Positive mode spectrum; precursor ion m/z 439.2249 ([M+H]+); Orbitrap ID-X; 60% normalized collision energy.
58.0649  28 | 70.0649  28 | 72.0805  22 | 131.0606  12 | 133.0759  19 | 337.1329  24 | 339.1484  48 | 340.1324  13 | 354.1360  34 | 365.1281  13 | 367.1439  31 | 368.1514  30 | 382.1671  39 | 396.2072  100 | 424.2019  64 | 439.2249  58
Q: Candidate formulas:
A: C26H26N6O (+1.9 ppm), C13H33F2N6O6P (+2.0 ppm), C17H33Cl2FN8 (-3.0 ppm), C30H30O3 (-4.3 ppm); 68 CHNOPSFCl formulas within 5 ppm
Q: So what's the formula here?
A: C26H26N6O
Q: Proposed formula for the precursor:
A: C26H27N6O+
Q: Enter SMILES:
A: COc1ccc(-c2nc3ccc(-c4nc5ccc(N6CCN(C)CC6)cc5[nH]4)cc3[nH]2)cc1
